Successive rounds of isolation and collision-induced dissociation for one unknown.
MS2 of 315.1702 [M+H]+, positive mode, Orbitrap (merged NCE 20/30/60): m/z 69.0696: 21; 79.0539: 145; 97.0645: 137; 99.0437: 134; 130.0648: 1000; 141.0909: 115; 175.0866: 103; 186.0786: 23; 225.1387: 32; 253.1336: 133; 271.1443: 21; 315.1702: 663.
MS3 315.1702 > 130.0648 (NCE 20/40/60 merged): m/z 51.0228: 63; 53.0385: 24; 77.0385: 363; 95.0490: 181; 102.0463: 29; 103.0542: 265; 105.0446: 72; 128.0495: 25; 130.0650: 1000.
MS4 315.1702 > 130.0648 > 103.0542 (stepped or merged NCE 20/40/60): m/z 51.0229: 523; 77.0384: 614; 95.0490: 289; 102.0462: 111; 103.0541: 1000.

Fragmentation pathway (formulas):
C18H23N2O3+ -(C9H15NO3)-> C9H8N+ -(CHN)-> C8H7+
Q: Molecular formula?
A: C18H22N2O3
Q: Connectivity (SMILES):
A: O=C(Cn1ccc2ccccc21)NC1CCC2OCCOC2C1
